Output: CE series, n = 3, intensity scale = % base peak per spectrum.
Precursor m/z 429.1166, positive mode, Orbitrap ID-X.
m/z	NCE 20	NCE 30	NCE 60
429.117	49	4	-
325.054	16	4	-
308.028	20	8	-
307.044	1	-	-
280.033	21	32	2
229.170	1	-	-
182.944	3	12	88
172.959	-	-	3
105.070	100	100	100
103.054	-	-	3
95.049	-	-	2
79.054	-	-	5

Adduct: [M+H]+
Formula: C22H25BrN2O2
Smiles: C1N(C(=O)c2cccc(Br)c2)CCCC1(C)C(=O)NCc1ccc(C)cc1
